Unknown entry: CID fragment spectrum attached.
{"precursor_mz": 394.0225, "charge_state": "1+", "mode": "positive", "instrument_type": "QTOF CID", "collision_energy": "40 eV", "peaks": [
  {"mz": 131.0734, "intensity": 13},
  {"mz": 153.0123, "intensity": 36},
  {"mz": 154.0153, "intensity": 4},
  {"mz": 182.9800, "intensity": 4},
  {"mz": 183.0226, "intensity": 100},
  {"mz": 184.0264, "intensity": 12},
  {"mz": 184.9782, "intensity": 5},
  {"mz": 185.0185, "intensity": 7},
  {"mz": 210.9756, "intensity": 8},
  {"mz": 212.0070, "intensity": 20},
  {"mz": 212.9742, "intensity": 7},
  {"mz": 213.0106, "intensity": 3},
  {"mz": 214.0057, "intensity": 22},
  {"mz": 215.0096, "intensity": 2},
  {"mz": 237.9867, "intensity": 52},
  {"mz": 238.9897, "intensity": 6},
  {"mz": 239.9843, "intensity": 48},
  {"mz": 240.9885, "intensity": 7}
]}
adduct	[M+H]+
neutral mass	393.0147
precursor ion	C16H17BrN3O2S+
fragments	237.9867 C10H9BrNO+; 212.0070 C9H11BrN+; 183.0226 C7H7N2O2S+; 182.9800 C8H8Br+; 153.0123 C6H5N2OS+; 131.0734 C9H9N+
formula	C16H16BrN3O2S
rdbe	10
groups	urea, benzene ring, thiazole, aryl bromide
smiles	Cc1ccc2c(c1Br)CN(C(=O)Nc1nc3c(s1)COCC3)C2
name	4-bromo-5-methyl-N-{4H,6H,7H-pyrano[4,3-d][1,3]thiazol-2-yl}-2,3-dihydro-1H-isoindole-2-carboxamide
